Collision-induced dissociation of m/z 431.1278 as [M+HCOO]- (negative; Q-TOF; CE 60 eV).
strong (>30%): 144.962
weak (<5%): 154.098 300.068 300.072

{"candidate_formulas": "C20H19F5O2 (-2.4 ppm), C15H17F3N6O3 (-4.7 ppm), C17H24Cl2N4O2 (+5.1 ppm), C14H24F2N2O6S (-7.0 ppm); 141 CHNOPSFCl formulas within 10 ppm", "formula": "C17H24Cl2N4O2", "smiles": "CC(C)NC(=O)NCCN1CCC(NC(=O)c2cc(Cl)cc(Cl)c2)C1"}
